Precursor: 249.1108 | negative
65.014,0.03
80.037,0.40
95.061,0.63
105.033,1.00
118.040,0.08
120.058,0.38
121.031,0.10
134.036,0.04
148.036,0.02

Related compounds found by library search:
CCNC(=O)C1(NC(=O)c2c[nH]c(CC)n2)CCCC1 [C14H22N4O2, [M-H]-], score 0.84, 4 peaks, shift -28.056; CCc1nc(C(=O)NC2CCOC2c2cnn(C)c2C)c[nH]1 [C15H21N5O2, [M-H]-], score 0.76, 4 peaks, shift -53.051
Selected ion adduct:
[M-H]-
Formulas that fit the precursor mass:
C10H14N6O2 (+1.0 ppm), C15H16F2O (+4.6 ppm), C9H18N2O6 (+6.4 ppm), C11H23O2PS (+9.8 ppm); 16 CHNOPSFCl formulas within 10 ppm
Give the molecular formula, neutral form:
C10H14N6O2
Structure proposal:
CCc1cc(-c2nc(C(C)NC(N)=O)no2)n[nH]1
Which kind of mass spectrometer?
Bruker timsTOF Pro 2
Energy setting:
60 eV
Collision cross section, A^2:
162.4
